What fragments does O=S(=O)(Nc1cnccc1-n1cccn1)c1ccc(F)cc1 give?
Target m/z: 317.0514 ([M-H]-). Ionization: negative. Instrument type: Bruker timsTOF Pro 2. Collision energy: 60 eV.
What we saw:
157.052 100 C8H5N4-
95.030 75 C6H4F-
132.057 67
131.049 27
111.025 8
158.992 4 C6H4FO2S-
156.043 4
Ion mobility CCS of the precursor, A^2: 164.9
